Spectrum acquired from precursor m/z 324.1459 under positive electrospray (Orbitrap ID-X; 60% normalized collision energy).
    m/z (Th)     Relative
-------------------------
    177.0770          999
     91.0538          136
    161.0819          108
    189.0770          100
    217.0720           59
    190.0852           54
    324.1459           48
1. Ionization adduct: [M+H]+
2. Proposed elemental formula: C17H17N5O2
3. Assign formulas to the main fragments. 217.0720 C10H9N4O2+, 189.0770 C9H9N4O+, 177.0770 C8H9N4O+, 161.0819 C8H9N4+, 91.0538 C7H7+
4. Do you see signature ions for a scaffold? 91.0538 = benzyl/tropylium
5. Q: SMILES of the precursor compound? O=C(Cn1cnc2nc3n(c2c1=O)CCC3)NCc1ccccc1
